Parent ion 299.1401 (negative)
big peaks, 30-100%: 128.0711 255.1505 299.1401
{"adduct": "[M-H]-", "neutral_mass": "300.1474", "formula": "C17H20N2O3", "precursor_ion": "C17H19N2O3-", "fragments": "255.1505 C16H19N2O-; 128.0711 C6H10NO2-", "smiles": "Cc1cn(CC(=O)N2CCCC(C(=O)O)C2)c2ccccc12", "instrument": "Bruker timsTOF Pro 2", "collision_energy": "20 eV", "ccs": "176.8"}
